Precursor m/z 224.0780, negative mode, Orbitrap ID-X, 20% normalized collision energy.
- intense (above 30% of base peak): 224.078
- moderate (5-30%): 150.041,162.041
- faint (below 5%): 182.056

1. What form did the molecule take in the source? [M-H]-
2. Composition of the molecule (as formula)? C8H11N5O3
3. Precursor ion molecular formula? C8H10N5O3-
4. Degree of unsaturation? 6
5. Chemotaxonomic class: Organoheterocyclic compounds > Imidazopyrimidines > Purines and purine derivatives
6. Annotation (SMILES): [nH]1c(N)nc(=O)c2ncn(COCCO)c12
7. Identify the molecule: acyclovir
